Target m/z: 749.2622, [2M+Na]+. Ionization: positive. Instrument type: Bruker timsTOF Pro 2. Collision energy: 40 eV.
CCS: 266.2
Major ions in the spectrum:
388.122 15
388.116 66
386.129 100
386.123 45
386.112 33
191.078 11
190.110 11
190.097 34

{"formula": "C18H22ClN3O3", "smiles": "CCC(NC(=O)Cc1c(C)nn(C)c1C)(C(=O)O)c1ccc(Cl)cc1"}
